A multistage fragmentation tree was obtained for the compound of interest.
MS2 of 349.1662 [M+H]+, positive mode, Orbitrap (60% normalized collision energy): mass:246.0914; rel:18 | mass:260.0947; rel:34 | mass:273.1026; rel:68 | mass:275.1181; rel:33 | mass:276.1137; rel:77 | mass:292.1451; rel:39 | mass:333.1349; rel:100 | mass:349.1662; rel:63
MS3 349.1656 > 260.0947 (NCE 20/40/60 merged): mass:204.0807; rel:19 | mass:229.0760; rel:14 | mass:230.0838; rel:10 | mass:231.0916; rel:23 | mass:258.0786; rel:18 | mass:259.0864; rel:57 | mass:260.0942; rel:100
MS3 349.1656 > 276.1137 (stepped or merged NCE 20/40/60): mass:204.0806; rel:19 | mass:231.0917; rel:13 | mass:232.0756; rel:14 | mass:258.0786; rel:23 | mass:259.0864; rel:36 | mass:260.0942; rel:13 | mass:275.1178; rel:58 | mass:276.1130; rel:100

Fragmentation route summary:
C20H21N4O2+ -(C3H9N2O)-> C17H12N2O+
C20H21N4O2+ -(C3H7NO)-> C17H14N3O+
formula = C20H20N4O2
smiles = CCc1c(-c2ccc(C(=O)NC)nc2)cnc(N)c1-c1ccc(O)cc1
